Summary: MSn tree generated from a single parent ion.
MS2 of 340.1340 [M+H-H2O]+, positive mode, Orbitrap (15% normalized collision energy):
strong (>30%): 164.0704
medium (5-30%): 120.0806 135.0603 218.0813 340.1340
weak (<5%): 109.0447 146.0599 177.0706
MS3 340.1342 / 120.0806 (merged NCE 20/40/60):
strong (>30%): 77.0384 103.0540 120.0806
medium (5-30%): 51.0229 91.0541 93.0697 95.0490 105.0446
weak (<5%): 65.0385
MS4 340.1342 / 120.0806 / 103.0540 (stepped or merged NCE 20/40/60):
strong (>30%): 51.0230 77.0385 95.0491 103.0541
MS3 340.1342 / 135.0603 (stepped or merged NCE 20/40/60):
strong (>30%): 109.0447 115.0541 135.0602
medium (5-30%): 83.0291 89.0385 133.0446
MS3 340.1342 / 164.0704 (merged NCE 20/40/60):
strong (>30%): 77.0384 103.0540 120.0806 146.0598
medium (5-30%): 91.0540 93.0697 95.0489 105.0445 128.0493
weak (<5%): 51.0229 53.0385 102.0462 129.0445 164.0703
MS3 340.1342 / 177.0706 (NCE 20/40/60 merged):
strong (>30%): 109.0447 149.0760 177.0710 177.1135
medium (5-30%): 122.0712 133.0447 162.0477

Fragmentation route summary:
C20H19FNO3+, minus C12H9FO3 gives C8H10N+, minus H3N gives C8H7+
C20H19FNO3+, minus C11H11NO3 gives C9H8F+
C20H19FNO3+, minus C11H9FO gives C9H10NO2+
C20H19FNO3+, minus C9H9NO2 gives C11H10FO+
FORMULA	C20H20FNO4
SMILES	O=C(CCCC(O)c1ccc(F)cc1)N1C(=O)OCC1c1ccccc1
